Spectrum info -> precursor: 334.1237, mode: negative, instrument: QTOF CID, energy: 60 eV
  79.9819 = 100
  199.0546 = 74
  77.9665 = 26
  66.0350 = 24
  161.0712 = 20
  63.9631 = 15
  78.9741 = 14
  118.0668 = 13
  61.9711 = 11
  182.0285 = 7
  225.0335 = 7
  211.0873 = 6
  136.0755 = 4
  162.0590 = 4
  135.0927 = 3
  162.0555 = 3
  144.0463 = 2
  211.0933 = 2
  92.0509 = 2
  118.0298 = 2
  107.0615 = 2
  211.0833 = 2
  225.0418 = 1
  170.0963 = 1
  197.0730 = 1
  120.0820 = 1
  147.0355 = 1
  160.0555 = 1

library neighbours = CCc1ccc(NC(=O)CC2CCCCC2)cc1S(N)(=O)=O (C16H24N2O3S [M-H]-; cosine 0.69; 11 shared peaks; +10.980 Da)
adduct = [M-H]-
formula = C16H21N3O3S
smiles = CCc1ccc(NC(=O)c2cccn2C(C)C)cc1S(N)(=O)=O
